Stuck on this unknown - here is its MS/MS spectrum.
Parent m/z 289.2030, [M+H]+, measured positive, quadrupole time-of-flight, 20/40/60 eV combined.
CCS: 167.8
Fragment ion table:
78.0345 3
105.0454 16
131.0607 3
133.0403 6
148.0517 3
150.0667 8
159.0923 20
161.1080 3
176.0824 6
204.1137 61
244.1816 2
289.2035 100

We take [M+H]+, so the intact neutral weighs 289.2030 - 1.0073 = 288.1957 Da.
My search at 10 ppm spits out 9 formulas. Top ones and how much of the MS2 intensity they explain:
C16H24N4O +2.5 ppm, 100%
C14H29N2O2P -3.3 ppm, 2%
C16H32S2 +4.1 ppm, 0%
C9H21FN10 +7.8 ppm, 20%
C9H21FN10 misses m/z 148.0517; C16H24N4O gets it as C7H6N3O+.
The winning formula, C16H24N4O, shows a +2.5 ppm deviation and RDBE 7.
Peak-by-peak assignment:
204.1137 C11H14N3O+, loss of piperidine (C5H11N)
176.0824 C9H10N3O+, loss of C7H15N
161.1080 C10H13N2+, loss of C6H12N2O
159.0923 C10H11N2+, loss of C6H14N2O
150.0667 C7H8N3O+, loss of C9H17N
133.0403 C7H5N2O+, loss of C9H20N2
105.0454 C6H5N2+, loss of C10H20N2O
78.0345 C5H4N+, loss of C11H21N3O
Compound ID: 4-{[1,4'-bipiperidin]-1'-yl}pyridine-2-carboxamide; molecular formula C16H24N4O; SMILES C1CN(c2ccnc(C(N)=O)c2)CCC1N1CCCCC1
